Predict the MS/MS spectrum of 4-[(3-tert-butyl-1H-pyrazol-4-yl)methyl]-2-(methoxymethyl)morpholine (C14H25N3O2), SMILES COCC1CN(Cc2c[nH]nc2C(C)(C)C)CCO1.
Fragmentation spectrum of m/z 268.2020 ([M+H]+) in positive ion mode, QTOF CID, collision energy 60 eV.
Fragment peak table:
122.0838 100
95.0606 60
121.0774 56
83.0613 27
77.0386 15
120.0659 9
96.0801 8
137.1063 8
80.0457 8
94.0669 7
109.0749 6
CCS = 163.6
